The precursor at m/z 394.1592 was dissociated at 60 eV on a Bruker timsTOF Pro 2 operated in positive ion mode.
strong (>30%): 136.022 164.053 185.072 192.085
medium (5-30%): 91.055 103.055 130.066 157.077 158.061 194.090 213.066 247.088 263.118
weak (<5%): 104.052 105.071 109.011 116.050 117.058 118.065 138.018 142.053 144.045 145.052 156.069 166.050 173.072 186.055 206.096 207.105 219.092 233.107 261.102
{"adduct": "[M+H]+", "formula": "C22H23N3O2S", "name": "N-[2-methyl-5-(1,3-oxazol-2-yl)phenyl]-2-phenyl-2-(thiomorpholin-4-yl)acetamide", "smiles": "Cc1ccc(-c2ncco2)cc1NC(=O)C(c1ccccc1)N1CCSCC1"}
